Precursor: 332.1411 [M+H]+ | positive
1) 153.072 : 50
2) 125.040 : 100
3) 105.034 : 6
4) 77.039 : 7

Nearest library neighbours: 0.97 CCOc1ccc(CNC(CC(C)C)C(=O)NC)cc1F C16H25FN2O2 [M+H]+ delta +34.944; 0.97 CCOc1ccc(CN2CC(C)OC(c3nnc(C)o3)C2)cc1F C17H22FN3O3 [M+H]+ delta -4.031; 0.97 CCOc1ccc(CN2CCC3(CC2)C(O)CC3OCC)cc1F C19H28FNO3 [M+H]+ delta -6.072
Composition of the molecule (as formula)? C17H18FN3O3
What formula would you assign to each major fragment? 153.072 C9H10FO+, 125.040 C7H6FO+, 105.034 C7H5O+, 77.039 C6H5+
Substructure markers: 77.039 = phenyl
Structural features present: amide; benzene ring; pyrimidine; aryl fluoride
Structure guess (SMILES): CCOc1ccc(CNC(=O)c2cc(=O)[nH]c(C3CC3)n2)cc1F
MS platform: Bruker timsTOF Pro 2
CE: stepped 20/40/60 eV
Collision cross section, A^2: 188.7
